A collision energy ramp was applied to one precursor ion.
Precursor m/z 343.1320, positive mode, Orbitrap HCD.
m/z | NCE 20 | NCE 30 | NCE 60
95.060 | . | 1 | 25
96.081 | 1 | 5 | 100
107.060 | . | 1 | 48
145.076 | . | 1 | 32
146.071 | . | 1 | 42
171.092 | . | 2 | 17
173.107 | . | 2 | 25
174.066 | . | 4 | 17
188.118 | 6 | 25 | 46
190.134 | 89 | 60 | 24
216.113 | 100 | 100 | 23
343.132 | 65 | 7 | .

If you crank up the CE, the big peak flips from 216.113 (C12H14N3O+) to 96.081 (C6H10N+).
1. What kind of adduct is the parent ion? [M+H]+
2. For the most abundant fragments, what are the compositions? 216.113 C12H14N3O+, 190.134 C11H16N3+, 188.118 C11H14N3+, 173.107 C11H13N2+, 171.092 C11H11N2+, 145.076 C9H9N2+, 107.060 C6H7N2+, 96.081 C6H10N+
3. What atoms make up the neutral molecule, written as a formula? C18H19ClN4O
4. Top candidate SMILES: O=C(Nc1ccccc1Cl)N1CCC2CN(c3ccccn3)CC21
5. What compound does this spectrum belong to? N-(2-chlorophenyl)-5-(pyridin-2-yl)-octahydropyrrolo[3,4-b]pyrrole-1-carboxamide
